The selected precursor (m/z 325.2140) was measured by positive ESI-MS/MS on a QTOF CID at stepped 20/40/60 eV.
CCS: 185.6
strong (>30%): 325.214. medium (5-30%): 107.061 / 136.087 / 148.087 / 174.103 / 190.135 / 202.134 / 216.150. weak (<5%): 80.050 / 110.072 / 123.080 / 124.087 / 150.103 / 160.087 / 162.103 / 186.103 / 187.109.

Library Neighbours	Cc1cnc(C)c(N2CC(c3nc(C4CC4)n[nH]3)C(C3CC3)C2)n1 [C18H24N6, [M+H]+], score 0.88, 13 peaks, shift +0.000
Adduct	[M+H]+
Neutral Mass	324.2062
Formula	C18H24N6
Smiles	n1[nH]c(C2CN(c3ncc(C)c(C)n3)CC2C2CC2)nc1C1CC1
